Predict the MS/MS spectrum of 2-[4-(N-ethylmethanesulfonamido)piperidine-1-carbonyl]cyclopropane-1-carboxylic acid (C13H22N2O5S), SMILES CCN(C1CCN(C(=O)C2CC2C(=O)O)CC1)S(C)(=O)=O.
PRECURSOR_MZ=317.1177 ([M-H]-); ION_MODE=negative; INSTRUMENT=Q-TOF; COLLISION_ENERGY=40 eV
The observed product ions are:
S (> 30 %): 122.028
M (5–30 %): 107.005 78.986 93.997
W (≤ 5 %): 317.118
